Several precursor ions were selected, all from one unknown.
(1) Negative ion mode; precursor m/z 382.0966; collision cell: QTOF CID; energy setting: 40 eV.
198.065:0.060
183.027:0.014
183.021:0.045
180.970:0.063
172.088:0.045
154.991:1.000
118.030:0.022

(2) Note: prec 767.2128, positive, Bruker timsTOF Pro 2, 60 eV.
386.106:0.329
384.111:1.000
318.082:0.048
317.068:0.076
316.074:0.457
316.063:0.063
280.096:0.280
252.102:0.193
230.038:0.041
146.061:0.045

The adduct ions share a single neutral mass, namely 383.1039 from 382.0966 as [M-H]-, 383.1028 from 767.2128 as [2M+H]+.
Which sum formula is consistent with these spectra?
C20H18ClN3O3
Which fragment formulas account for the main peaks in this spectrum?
from the [M-H]- precursor, 183.021 C9H8ClO2-; 180.970 C8H2ClO3-; 172.088 C10H10N3-; 154.991 C7H4ClO2-
Suggested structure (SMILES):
C(c1cccc(NC(=O)Cc2cc(Cl)c3c(c2)OCCO3)c1)n1ccnc1
